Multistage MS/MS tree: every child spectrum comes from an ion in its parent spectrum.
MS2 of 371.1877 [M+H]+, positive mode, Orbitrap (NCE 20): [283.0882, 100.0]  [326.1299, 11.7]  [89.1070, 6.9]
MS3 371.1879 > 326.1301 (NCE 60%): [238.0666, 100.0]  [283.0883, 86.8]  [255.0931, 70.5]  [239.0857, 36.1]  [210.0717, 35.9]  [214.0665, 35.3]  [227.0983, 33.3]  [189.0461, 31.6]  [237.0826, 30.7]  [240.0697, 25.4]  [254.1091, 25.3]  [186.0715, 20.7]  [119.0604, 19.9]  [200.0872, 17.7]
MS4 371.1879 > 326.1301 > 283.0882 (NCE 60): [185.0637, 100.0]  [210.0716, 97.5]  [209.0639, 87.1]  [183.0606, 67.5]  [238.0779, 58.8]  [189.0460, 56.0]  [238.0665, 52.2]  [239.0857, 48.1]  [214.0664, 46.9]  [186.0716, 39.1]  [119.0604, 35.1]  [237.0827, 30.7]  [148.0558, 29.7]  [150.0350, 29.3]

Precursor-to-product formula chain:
C20H24FN4O2+ -(C2H7N)-> C18H17FN3O2+ -(C2H5N)-> C16H12FN2O2+
{"formula": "C20H23FN4O2", "class": "Organoheterocyclic compounds > Indoles and derivatives > Indolines", "smiles": "CCNCCNC(=O)c1c(C)[nH]c(C=C2C(=O)Nc3ccc(F)cc32)c1C", "name": "N-Desethyl Sunitinib"}
